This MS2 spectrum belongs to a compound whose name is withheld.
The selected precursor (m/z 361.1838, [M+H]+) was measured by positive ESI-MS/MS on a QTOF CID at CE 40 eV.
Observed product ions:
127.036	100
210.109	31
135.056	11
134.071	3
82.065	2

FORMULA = C19H22F2N4O
SMILES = O=C(NC1CCN(Cc2ccc(F)c(F)c2)CC1)c1cc(C2CC2)[nH]n1
